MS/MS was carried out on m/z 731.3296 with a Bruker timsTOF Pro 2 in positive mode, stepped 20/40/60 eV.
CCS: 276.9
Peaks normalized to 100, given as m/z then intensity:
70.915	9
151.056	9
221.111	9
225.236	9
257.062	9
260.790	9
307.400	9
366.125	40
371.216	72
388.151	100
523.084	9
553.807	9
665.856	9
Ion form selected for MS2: [2M+H]+
Give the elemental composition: C22H23NO4
What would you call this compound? 2-(2,5-dimethylphenoxy)-N-[(furan-2-yl)methyl]-N-[(4-hydroxyphenyl)methyl]acetamide
Canonical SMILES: Cc1ccc(C)c(OCC(=O)N(Cc2ccc(O)cc2)Cc2ccco2)c1
